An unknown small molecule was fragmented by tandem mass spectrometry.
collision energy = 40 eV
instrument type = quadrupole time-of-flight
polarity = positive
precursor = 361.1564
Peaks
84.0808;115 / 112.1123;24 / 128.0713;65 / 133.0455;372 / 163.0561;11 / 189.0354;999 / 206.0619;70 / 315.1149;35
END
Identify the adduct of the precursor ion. [M+H]+. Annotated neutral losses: C2H6O (ethanol) to 315.1149. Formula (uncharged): C19H21FN2O4. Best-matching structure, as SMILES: CCOC(=O)N1CCC(NC(=O)c2ccc(-c3ccc(F)cc3)o2)CC1. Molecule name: ethyl 4-[5-(4-fluorophenyl)furan-2-amido]piperidine-1-carboxylate.
